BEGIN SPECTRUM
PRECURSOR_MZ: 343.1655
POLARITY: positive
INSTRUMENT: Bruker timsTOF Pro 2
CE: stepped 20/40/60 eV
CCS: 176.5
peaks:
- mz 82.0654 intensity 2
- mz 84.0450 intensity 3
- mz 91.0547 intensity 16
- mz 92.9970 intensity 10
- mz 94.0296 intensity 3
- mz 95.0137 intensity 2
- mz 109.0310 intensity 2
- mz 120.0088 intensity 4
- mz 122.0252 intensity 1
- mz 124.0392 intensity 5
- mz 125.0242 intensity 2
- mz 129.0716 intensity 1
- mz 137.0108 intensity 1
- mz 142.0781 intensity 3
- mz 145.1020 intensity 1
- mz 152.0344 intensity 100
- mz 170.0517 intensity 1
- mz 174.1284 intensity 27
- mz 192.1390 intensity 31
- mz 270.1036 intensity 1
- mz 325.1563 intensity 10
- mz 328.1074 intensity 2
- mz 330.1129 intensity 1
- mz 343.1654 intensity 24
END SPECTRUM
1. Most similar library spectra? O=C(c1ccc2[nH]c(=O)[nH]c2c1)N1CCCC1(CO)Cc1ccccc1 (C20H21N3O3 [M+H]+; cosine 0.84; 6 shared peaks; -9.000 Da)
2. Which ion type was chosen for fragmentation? [M+H]+
3. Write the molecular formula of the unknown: C19H22N2O4
4. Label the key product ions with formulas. 192.1390 C12H18NO+, 174.1284 C12H16N+, 152.0344 C7H6NO3+
5. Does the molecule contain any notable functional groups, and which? amide, alcohol, methoxy, benzene ring, pyridine, piperidine
6. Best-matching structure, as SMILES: COc1cc(=O)[nH]cc1C(=O)N1CCCC(CO)(c2ccccc2)C1
